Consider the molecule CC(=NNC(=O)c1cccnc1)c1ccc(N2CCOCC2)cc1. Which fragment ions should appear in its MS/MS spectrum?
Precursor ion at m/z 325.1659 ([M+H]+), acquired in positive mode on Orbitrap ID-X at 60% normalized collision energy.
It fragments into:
42.0336 ... 0.170, 79.0538 ... 0.209, 80.0491 ... 0.727, 91.0538 ... 1.000, 105.0696 ... 0.193,
106.0648 ... 0.297, 108.0678 ... 0.319, 118.0648 ... 0.286, 119.0726 ... 0.194, 121.0393 ... 0.221,
123.0549 ... 0.225, 132.0804 ... 0.241, 134.0960 ... 0.183, 162.0911 ... 0.272, 188.1070 ... 0.213,
203.1180 ... 0.422
